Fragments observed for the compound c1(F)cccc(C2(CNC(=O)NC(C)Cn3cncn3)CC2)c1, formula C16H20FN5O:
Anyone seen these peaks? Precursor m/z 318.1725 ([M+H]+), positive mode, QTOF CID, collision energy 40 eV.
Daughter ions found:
101.072/100[C4H9N2O+]  109.046/42[C7H6F+]  121.046/19[C8H6F+]  129.071/8  134.053/7[C9H7F+]  147.061/7[C10H8F+]  149.077/70[C10H10F+]  249.140/8[C14H18FN2O+]
